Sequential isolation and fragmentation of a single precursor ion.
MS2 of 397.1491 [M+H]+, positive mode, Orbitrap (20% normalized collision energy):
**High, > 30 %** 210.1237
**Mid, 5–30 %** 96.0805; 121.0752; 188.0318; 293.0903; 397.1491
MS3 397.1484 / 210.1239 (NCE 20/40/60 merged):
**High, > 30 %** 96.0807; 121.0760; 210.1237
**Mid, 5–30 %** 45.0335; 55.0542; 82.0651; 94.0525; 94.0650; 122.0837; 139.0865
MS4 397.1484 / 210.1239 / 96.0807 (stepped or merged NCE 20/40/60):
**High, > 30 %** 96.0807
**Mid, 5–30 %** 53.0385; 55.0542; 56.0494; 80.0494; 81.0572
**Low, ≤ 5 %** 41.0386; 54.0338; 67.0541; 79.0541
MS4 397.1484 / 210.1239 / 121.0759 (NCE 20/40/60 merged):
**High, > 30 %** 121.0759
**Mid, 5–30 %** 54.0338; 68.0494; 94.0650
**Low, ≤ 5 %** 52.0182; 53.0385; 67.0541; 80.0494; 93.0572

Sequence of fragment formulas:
C18H20F3N4O3+, minus C8H4F3NO gives C10H16N3O2+, minus C4H6N2O2 gives C6H10N+
C18H20F3N4O3+, minus C8H4F3NO gives C10H16N3O2+, minus C3H7NO2 gives C7H9N2+
- Deduce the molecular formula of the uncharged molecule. C18H19F3N4O3
- What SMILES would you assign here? COCc1nnc(C23CCC2CCN3C(=O)Cc2cc(C(F)(F)F)ccn2)o1
